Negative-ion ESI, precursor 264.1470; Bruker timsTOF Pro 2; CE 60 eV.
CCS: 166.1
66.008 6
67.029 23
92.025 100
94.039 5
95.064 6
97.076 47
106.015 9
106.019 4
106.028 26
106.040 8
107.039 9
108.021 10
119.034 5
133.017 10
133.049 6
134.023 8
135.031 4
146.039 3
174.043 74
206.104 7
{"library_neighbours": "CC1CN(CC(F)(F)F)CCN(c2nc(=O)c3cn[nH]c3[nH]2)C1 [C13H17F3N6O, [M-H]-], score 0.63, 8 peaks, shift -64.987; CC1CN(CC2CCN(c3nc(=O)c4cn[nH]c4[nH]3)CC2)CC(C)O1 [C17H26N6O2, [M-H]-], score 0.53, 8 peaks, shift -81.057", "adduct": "[M-H]-", "formula": "C12H19N5O2", "fragments": "135.031 C5H3N4O-, 119.034 C5H3N4-", "smiles": "COCCN(CC(C)C)c1nc(=O)c2cn[nH]c2[nH]1", "name": "6-[(2-methoxyethyl)(2-methylpropyl)amino]-1H,4H,7H-pyrazolo[3,4-d]pyrimidin-4-one"}
